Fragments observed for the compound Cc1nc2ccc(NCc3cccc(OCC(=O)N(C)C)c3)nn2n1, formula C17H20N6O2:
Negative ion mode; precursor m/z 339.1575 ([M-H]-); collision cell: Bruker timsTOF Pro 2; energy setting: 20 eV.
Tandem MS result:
339.157:92 312.147:4 294.100:100 266.105:12 253.095:10 252.089:5 160.040:18 148.063:9 133.052:75
CCS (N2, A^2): 179.2
